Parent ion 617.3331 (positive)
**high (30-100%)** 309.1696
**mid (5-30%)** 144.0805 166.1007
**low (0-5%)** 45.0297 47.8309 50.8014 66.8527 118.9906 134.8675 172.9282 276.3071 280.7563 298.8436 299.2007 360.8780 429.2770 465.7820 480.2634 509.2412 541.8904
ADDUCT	[2M+H]+
FORMULA	C18H20N4O
FRAGMENTS	309.1696 C18H21N4O+; 144.0805 C10H10N+
SMILES	Cc1cc2cc(CNC(=O)C3CCn4cncc4C3)ccc2[nH]1
INSTRUMENT	Bruker timsTOF Pro 2
COLLISION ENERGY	20/40/60 eV combined
CCS	245.1
